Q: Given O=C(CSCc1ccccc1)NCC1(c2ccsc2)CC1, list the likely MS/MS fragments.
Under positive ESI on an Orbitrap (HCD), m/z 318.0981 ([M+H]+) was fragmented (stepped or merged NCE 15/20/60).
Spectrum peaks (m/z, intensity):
ms2 = {91.0539: 100, 97.0103: 9, 109.0103: 6, 137.0418: 11, 154.0684: 35, 182.0637: 11, 227.0894: 10, 318.0987: 12}
